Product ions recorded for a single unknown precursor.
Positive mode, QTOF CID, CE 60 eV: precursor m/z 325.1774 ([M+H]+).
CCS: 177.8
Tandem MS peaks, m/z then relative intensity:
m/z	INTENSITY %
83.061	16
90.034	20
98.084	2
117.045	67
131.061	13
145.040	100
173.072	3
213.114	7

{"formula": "C17H20N6O", "smiles": "CN1CCN(C(=O)c2ccc3[nH]ncc3c2)CC1c1nccn1C", "name": "5-[4-methyl-3-(1-methyl-1H-imidazol-2-yl)piperazine-1-carbonyl]-1H-indazole"}
